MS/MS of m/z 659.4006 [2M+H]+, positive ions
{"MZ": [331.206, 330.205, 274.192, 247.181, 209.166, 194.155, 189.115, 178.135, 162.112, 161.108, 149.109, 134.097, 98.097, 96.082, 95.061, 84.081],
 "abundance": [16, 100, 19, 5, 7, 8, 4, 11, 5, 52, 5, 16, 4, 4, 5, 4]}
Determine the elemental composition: C16H23N7O. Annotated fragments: 330.205 C16H24N7O+; 209.166 C12H21N2O+; 194.155 C12H20NO+; 161.108 C10H13N2+; 149.109 C9H13N2+; 134.097 C9H12N+; 98.097 C6H12N+; 96.082 C6H10N+. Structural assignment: CC1CC(CNC(=O)CC2CCC2)CN1c1ccc2nnnn2n1. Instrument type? Bruker timsTOF Pro 2. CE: 60 eV. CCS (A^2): 250.3.
